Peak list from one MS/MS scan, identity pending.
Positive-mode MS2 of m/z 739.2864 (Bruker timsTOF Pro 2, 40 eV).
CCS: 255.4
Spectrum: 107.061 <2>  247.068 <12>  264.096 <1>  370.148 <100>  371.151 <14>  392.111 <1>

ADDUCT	[2M+H]+
FORMULA	C19H17F2N5O
SMILES	O=C(c1nn(-c2ccc(F)c(F)c2)c2c1CCC2)N1CCc2[nH]ncc2C1
